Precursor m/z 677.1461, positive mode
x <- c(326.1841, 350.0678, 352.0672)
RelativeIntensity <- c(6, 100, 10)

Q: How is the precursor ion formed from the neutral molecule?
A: [2M+Na]+
Q: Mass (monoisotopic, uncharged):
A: 327.0777
Q: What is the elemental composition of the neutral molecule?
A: C14H17NO6S
Q: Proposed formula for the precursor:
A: C28H34N2NaO12S2+
Q: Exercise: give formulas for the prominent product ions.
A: 350.0678 C14H17NNaO6S+
Q: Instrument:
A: Bruker timsTOF Pro 2
Q: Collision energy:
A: 20/40/60 eV combined
Q: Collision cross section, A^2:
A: 249.8
